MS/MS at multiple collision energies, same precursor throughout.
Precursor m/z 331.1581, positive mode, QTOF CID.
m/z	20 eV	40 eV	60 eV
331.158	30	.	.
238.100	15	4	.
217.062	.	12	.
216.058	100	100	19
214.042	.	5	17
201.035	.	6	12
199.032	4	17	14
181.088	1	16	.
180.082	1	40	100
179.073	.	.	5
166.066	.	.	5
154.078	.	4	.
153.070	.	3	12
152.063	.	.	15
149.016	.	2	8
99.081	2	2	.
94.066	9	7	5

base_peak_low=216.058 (C13H11ClN+); base_peak_high=180.082 (C13H10N+)
The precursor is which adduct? [M+H]+
Main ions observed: 238.100 C13H17ClNO+; 216.058 C13H11ClN+; 214.042 C13H9ClN+; 199.032 C13H8Cl+; 180.082 C13H10N+
What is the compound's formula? C19H23ClN2O
Identify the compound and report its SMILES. Clc1cccc(C(Cc2cccnc2)NCC2CCOCC2)c1
